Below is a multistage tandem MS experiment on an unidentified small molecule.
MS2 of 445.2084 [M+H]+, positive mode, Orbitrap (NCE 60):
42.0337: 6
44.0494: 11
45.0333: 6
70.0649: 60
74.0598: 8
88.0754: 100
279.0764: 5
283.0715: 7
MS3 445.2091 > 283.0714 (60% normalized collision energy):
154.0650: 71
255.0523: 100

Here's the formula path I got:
C22H29N4O6+ -(C7H18N2O2)-> C15H11N2O4+
FORMULA	C22H28N4O6
SMILES	O=C1c2c(O)ccc(O)c2C(=O)c2c(NCCNCCO)ccc(NCCNCCO)c21
NAME	mitoxantrone
